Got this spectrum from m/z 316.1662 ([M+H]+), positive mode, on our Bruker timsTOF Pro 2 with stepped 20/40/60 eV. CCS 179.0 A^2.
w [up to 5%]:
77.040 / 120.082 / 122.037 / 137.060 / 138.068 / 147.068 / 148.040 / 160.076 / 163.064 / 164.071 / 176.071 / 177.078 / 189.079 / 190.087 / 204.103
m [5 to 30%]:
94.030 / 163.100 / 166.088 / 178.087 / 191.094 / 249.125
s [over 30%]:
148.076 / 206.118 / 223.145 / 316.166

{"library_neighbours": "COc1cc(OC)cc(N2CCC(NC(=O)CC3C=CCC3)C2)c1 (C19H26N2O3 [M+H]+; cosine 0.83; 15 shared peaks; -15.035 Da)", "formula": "C17H21N3O3", "precursor_ion": "C17H22N3O3+", "fragments": "249.125 C13H17N2O3+; 223.145 C12H19N2O2+; 206.118 C12H16NO2+; 191.094 C11H13NO2+; 166.088 C9H12NO2+; 163.100 C10H13NO+; 148.076 C9H10NO+; 94.030 C5H4NO+", "smiles": "COc1cc(OC)cc(N2CCC(NC(=O)c3ccc[nH]3)C2)c1"}
